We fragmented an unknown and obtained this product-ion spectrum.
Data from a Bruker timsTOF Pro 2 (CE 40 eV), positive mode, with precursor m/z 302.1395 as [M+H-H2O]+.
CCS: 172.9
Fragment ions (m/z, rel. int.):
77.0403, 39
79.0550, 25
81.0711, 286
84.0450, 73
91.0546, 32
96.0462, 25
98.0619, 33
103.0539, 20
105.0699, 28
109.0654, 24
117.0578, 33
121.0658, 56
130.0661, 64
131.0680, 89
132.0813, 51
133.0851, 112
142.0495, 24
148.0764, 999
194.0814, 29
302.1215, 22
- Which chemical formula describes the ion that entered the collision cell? C17H20NO4+
- From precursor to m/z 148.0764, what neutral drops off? C8H10O3
- State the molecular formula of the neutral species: C17H21NO5
- double_bond_equivalents: 8
- SMILES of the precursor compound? O=C(O)C1c2ccccc2OCCN1C(=O)CC1(O)CCCC1
